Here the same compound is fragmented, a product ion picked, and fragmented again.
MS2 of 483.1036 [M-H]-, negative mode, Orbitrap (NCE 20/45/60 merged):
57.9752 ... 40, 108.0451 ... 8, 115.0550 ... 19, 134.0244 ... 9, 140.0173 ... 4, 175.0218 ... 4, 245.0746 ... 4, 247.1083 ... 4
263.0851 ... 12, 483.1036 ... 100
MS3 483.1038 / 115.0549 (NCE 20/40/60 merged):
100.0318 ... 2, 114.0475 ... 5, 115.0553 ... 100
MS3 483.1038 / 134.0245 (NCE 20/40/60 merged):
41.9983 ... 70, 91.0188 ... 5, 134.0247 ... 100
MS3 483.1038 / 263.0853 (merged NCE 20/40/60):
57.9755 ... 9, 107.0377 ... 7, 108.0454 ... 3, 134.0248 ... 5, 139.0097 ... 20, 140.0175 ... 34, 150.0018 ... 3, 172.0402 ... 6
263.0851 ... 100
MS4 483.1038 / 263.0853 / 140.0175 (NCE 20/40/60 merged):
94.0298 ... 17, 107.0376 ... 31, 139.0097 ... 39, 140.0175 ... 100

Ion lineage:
C24H23N2O5S2-, minus C15H16N2O5S2 gives C9H7-
C24H23N2O5S2-, minus C17H19NO3S2 gives C7H4NO2-
C24H23N2O5S2-, minus C11H8O3S gives C13H15N2O2S-, minus C7H9NO gives C6H6NOS-
What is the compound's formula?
C24H24N2O5S2
Putative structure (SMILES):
Cc1ccc(C=C2SC(=S)N(CCCCCC(=O)Nc3ccc(C(=O)O)c(O)c3)C2=O)cc1
